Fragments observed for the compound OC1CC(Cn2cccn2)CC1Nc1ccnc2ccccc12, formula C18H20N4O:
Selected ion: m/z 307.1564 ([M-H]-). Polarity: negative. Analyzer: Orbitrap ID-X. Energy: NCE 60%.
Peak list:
67.0296	100 <C3H3N2->
143.0608	86 <C9H7N2->
83.0497	7 <C5H7O->
128.0502	3 <C9H6N->
